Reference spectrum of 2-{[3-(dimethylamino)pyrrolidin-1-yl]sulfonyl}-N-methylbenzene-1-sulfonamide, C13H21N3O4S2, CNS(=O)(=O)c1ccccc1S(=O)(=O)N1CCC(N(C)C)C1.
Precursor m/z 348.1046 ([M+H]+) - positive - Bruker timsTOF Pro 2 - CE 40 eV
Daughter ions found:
Strong (30-100%): 84.082 [C5H10N+], 85.077 [C4H9N2+], 98.097 [C6H12N+], 233.990 [C7H8NO4S2+], 317.064 [C12H17N2O4S2+]
Medium (5-30%): 77.039 [C6H5+], 82.066 [C5H8N+], 83.061 [C4H7N2+], 83.073 [C5H9N+], 86.085 [C4H10N2+], 94.066 [C6H8N+], 106.066, 113.108 [C6H13N2+], 122.061, 182.028 [C8H8NO2S+], 188.968 [C6H5O3S2+], 204.963 [C6H5O4S2+], 289.032 [C10H13N2O4S2+], 348.105 [C13H22N3O4S2+]
CCS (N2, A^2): 169.2
